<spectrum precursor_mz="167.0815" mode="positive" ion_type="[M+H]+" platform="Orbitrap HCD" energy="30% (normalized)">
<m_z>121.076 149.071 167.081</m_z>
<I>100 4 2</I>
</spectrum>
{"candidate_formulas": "C8H10N2O2 (0.0 ppm)", "formula": "C8H10N2O2", "fragments": "149.071 C8H9N2O+; 121.076 C7H9N2+", "smiles": "Cc1nccc(CCC(=O)O)n1"}
